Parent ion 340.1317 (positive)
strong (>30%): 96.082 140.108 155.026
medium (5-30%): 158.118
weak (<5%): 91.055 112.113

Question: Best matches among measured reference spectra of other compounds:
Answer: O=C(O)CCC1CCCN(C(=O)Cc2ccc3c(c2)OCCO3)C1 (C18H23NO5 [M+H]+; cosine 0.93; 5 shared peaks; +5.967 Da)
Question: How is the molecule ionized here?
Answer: [M+H]+
Question: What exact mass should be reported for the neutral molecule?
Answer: 339.1237
Question: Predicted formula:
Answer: C17H22ClNO4
Question: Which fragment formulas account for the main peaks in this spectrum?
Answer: 155.026 C8H8ClO+, 140.108 C8H14NO+, 96.082 C6H10N+
Question: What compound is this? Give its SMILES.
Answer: COc1ccc(CC(=O)N2CCCC(CCC(=O)O)C2)c(Cl)c1
Question: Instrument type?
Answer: Bruker timsTOF Pro 2
Question: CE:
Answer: 40 eV
Question: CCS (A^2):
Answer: 177.9
